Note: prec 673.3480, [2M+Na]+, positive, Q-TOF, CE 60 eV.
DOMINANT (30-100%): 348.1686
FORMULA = C19H23N3O2
